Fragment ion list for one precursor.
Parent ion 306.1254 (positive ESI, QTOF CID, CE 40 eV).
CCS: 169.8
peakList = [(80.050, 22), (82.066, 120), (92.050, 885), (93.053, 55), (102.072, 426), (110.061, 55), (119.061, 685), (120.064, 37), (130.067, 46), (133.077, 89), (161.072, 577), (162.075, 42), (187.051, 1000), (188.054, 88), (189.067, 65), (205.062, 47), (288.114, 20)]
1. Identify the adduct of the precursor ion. [M+H]+
2. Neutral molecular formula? C15H16FN3O3
3. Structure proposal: OCC1CC(F)CN1C(=O)c1cnc2cc(C)ccn2c1=O
